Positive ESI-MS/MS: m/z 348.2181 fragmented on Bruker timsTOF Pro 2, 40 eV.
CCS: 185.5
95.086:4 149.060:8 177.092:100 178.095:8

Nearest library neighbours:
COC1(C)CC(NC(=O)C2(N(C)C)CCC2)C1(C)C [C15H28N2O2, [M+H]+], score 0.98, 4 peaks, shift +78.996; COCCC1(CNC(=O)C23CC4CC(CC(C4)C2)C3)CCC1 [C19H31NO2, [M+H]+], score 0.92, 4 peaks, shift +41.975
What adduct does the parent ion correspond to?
[M+H]+
Deduce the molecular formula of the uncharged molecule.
C20H29NO4
Peak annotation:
177.092 C11H13O2+; 149.060 C9H9O2+; 95.086 C7H11+
Degrees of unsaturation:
7
Proposed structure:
COC1(CNC(=O)C(C)(C)c2ccc3c(c2)OCCO3)CCCCC1
What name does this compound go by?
2-(2,3-dihydro-1,4-benzodioxin-6-yl)-N-[(1-methoxycyclohexyl)methyl]-2-methylpropanamide
